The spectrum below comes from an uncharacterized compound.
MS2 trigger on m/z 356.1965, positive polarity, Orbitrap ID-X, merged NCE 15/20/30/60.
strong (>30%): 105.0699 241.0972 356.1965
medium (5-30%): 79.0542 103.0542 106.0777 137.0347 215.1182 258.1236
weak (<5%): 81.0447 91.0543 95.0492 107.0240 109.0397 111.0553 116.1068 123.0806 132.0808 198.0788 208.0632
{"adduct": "[M+H]+", "neutral_mass": "355.1896", "fragments": "258.1236 C14H16N3O2+, 241.0972 C14H13N2O2+, 105.0699 C8H9+, 103.0542 C8H7+, 79.0542 C6H7+", "formula": "C20H25N3O3", "groups": "urea, benzene ring, pyridine", "smiles": "Cc1cccc(Oc2ccc(NC(=O)NC3(C)CCOCC3)cn2)c1C"}
